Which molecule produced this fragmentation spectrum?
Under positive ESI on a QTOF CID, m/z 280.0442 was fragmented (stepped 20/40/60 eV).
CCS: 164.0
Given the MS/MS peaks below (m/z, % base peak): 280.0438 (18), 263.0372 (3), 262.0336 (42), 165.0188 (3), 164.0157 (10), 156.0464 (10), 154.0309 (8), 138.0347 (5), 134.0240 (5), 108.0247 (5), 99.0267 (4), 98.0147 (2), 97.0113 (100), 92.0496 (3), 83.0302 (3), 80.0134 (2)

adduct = [M+H]+
neutral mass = 279.0365
fragments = 262.0336 C13H9FNO2S+, 156.0464 C7H7FNO2+, 154.0309 C7H5FNO2+
neutral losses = H2O (water) to 262.0336
formula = C13H10FNO3S
groups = carboxylic acid, amide, benzene ring, thiophene, aryl fluoride
smiles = O=C(Cc1ccsc1)Nc1ccc(F)c(C(=O)O)c1
